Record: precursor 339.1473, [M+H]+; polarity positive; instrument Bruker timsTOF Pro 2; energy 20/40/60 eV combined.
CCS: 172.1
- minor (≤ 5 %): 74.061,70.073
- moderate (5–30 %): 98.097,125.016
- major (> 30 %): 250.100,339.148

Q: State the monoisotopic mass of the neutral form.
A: 338.1397
Q: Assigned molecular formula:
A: C17H23ClN2O3
Q: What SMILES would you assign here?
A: c1(CC(=O)N2CCCC(N(C)CC(=O)O)CC2)ccc(Cl)cc1
